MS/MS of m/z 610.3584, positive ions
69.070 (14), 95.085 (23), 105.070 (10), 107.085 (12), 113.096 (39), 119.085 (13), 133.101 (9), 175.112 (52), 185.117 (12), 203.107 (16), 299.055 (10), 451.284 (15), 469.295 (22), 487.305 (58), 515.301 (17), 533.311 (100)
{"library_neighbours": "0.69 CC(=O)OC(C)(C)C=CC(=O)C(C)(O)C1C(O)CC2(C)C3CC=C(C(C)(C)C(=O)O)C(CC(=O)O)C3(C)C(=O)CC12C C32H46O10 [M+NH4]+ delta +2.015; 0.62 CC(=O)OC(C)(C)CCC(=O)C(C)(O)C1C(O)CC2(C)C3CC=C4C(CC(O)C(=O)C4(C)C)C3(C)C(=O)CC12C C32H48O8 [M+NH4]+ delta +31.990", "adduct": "[M+NH4]+", "candidate_formulas": "C32H48O10 (-0.3 ppm), C28H53ClN4O3S2 (-0.3 ppm), C34H42F6N2 (-1.1 ppm), C22H54ClN8O2PS2 (+1.4 ppm), C38H45N2O2P (+4.6 ppm); 178 CHNOPSFCl formulas within 5 ppm", "formula": "C32H48O10", "fragments": "533.311 C30H45O8+; 487.305 C29H43O6+; 175.112 C12H15O+; 113.096 C7H13O+; 95.085 C7H11+", "diagnostic_ions": "69.070 = prenyl cation", "class": "Triterpenoids", "np_class": "Terpenoids / Triterpenoids", "groups": "carboxylic acid, ester, ketone, alcohol", "smiles": "CC(=O)OC(C)(C)CCC(=O)C(C)(O)C1C(O)CC2(C)C3CC=C(C(C)(C)C(=O)O)C(CC(=O)O)C3(C)C(=O)CC12C", "reported_from": "Trichosanthes cucumeroides", "instrument": "Orbitrap ID-X, MSn scans merged into one pseudo-MS2", "collision_energy": "stepped or merged NCE 15/20/40/60"}
